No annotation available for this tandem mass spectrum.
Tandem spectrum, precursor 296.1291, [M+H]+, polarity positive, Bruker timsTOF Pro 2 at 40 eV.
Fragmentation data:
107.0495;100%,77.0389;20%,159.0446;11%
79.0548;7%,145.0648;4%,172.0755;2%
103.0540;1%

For [M+H]+ the neutral molecule weighs 296.1291 - 1.0073 = 295.1218.
26 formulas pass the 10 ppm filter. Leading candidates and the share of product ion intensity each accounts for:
C15H18FNO4 -0.6 ppm, 100%
C11H17N7OS +1.0 ppm, 100%
C18H17NO3 +3.3 ppm, 100%
Tie-break: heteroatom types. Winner C18H17NO3 (+3.3 ppm, RDBE 11); runner-up C15H18FNO4 needs more element kinds.
Annotated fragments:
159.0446 C10H7O2+, loss of C8H11NO
107.0495 C7H7O+, loss of C11H11NO2
79.0548 C6H7+, loss of C12H11NO3
77.0389 C6H5+, loss of C12H13NO3; phenyl
Substructure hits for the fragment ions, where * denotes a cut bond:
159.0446 *C(=O)c1oc2ccccc2c1C
107.0495 *Cc1cccc(O)c1
79.0548 *c1cccc(*)c1
77.0389 *c1cccc(*)c1
Match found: C18H17NO3 / Cc1c(C(=O)N(C)Cc2cccc(O)c2)oc2ccccc12
